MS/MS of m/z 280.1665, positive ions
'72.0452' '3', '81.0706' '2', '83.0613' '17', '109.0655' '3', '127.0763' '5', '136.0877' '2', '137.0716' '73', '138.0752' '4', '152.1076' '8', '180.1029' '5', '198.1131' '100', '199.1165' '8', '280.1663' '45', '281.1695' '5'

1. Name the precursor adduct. [M+H]+
2. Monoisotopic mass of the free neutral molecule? 279.1583
3. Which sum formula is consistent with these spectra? C14H21N3O3
4. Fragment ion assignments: 198.1131 C10H16NO3+, 152.1076 C9H14NO+, 137.0716 C7H9N2O+, 127.0763 C7H11O2+, 83.0613 C4H7N2+
5. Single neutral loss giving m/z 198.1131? C4H6N2
6. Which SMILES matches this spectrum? Cc1cnn(CCC(=O)NC2CCC(C(=O)O)CC2)c1
7. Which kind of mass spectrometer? Bruker timsTOF Pro 2
8. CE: 20 eV
9. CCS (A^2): 171.3
